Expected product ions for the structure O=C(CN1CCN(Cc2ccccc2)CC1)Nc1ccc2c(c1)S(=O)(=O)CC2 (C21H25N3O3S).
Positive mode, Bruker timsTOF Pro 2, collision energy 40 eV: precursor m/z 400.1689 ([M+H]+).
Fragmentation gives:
Abundant, over 30%	91.055 [C7H7+] 189.139 [C12H17N2+]
Less abundant, 5 to 30%	84.069 [C4H8N2+] 97.077 [C5H9N2+] 99.092 [C5H11N2+] 146.097 [C10H12N+] 400.170 [C21H26N3O3S+]
Low abundance, up to 5%	70.066 [C4H8N+] 83.061 [C4H7N2+] 308.108 [C14H18N3O3S+]
Ion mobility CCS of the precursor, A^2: 193.9
